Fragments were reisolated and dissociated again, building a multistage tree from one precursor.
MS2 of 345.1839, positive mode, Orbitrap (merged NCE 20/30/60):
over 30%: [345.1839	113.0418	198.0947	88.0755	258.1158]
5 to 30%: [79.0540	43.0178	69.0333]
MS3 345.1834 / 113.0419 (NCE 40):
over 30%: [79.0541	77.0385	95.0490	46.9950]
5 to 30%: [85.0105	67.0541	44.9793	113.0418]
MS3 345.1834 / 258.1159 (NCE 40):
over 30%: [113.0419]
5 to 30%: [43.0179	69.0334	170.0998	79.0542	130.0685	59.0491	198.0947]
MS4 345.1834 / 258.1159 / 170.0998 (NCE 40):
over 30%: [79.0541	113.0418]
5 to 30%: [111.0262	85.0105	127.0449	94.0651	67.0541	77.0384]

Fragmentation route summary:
C16H29N2O4S+, minus C10H20N2O4 gives C6H9S+
C16H29N2O4S+, minus C4H9NO gives C12H20NO3S+, minus C3H4O3 gives C9H16NS+
{"adduct": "[M+H]+", "formula": "C16H28N2O4S", "smiles": "O1CCN(C2(CNC(=O)C(C)(C)OC(C)=O)CCSCC2)CC1"}
